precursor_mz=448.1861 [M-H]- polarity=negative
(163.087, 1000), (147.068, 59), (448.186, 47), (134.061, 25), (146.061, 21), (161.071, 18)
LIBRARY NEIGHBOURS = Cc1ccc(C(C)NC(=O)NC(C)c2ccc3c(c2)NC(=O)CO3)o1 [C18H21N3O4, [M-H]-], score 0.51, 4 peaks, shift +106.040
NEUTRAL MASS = 449.1926
FORMULA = C23H26F3N3O3
SMILES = O=C(NCc1cc2c([nH]c1=O)CCC2)NC(c1cccc(C(F)(F)F)c1)C1CCOCC1
INSTRUMENT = Orbitrap ID-X
COLLISION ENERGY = NCE 20/30/60 merged
